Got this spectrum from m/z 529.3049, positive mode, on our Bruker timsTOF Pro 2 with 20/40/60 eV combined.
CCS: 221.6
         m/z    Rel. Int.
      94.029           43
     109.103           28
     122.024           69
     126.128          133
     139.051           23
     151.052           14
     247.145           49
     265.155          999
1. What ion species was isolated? [2M+H]+
2. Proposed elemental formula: C14H20N2O3
3. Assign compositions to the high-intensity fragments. 265.155 C14H21N2O3+; 247.145 C14H19N2O2+; 126.128 C8H16N+; 122.024 C6H4NO2+; 94.029 C5H4NO+
4. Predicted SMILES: CCC1(CO)CCCN(C(=O)c2cccc(=O)[nH]2)C1
